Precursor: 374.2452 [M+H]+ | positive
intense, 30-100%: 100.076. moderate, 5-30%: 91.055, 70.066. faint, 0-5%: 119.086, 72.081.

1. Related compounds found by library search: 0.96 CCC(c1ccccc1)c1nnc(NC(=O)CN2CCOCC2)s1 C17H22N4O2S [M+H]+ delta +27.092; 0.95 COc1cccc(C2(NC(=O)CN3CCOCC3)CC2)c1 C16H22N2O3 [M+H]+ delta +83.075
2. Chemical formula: C21H31N3O3
3. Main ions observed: 119.086 C9H11+; 100.076 C5H10NO+; 70.066 C4H8N+
4. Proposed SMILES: C(C)(C)(CC(=O)N1CCN(C(=O)CN2CCOCC2)CC1)c1ccccc1
5. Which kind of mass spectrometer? Bruker timsTOF Pro 2
6. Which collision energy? 60 eV
7. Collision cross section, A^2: 185.3
